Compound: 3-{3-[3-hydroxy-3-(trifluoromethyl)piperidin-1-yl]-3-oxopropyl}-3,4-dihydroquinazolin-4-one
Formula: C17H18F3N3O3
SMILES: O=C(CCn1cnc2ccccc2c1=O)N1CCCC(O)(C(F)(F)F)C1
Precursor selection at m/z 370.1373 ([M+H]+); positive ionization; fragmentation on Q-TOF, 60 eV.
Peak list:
196.0948	284
196.0585	388
152.0684	575
147.0556	442
135.0419	402
124.0371	220
116.0320	307
115.0357	999
